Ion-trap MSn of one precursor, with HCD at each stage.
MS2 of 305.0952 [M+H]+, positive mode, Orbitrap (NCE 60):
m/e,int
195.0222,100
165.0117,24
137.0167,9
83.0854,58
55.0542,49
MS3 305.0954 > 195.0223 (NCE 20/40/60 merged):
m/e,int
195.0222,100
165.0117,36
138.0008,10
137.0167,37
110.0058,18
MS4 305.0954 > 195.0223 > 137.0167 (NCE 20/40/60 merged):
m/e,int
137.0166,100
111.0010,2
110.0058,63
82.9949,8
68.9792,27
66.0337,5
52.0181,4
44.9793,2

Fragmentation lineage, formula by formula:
C15H17N2O3S+ -(C7H10O)-> C8H7N2O2S+ -(C2H2O2)-> C6H5N2S+
Which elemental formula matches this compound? C15H16N2O3S. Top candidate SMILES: O=C(Nc1nc2cc3c(cc2s1)OCO3)C1CCCCC1.
